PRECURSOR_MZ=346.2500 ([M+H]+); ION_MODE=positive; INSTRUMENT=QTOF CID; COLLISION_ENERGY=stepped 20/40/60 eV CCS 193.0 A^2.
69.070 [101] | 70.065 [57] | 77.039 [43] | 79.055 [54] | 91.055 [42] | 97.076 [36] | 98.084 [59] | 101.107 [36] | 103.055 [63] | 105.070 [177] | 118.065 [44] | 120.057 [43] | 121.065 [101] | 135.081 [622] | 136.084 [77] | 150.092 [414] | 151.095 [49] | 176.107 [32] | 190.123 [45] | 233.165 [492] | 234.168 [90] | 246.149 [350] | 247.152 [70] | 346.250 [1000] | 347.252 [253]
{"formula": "C20H31N3O2", "fragments": "246.149 C15H20NO2+, 233.165 C14H21N2O+, 150.092 C9H12NO+, 135.081 C9H11O+, 105.070 C8H9+", "rdbe": "7", "groups": "amide; methoxy; tertiary amine; benzene ring; piperazine", "smiles": "COc1ccc(C(CN2CCN(C)CC2)NC(=O)C2CCCC2)cc1"}
